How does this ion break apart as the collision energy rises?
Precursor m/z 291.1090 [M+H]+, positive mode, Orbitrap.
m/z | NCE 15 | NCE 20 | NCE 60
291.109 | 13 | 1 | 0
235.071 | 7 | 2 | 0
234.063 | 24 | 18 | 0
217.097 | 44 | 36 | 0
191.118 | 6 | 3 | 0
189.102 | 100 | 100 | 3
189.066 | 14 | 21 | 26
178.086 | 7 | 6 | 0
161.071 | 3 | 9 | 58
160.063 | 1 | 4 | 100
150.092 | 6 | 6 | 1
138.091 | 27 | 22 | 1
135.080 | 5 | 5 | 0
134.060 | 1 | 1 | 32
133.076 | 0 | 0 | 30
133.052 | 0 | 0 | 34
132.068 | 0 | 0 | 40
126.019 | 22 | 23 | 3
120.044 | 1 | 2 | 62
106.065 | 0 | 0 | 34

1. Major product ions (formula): 138.091 C8H12NO+; 134.060 C8H8NO+; 133.052 C8H7NO+; 120.044 C7H6NO+; 106.065 C7H8N+
2. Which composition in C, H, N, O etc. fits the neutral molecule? C13H14N4O4
3. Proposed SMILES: CCOc1ccccc1NC(=O)c1cn(CC(=O)O)nn1
